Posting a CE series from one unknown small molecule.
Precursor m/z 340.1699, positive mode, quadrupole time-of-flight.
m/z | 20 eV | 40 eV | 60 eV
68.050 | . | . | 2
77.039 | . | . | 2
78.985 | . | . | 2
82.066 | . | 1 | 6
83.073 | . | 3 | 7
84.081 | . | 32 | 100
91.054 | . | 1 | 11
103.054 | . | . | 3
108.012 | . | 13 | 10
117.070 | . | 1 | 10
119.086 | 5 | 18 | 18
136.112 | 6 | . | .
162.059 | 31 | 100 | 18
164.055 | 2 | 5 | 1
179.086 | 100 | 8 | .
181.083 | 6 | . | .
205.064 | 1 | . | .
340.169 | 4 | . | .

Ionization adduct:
[M+H]+
Determine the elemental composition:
C16H25N3O3S
Structural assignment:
Cc1ccccc1CCNC(=O)NC1CCCN(S(C)(=O)=O)C1
Which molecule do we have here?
1-(1-methanesulfonylpiperidin-3-yl)-3-[2-(2-methylphenyl)ethyl]urea
